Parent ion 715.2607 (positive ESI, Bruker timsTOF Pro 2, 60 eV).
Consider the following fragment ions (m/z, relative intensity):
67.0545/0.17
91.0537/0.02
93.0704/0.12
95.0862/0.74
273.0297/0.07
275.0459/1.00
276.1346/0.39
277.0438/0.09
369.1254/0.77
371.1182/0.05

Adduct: [2M+Na]+
Neutral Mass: 346.1351
Formula: C18H22N2O3S
Precursor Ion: C36H44N4NaO6S2+
Fragments: 275.0459 C11H12N2NaO3S+; 95.0862 C7H11+; 67.0545 C5H7+
Smiles: Cc1nc(S(=O)(=O)N(C)C(C2CC2)C2CC2)c(-c2ccccc2)o1
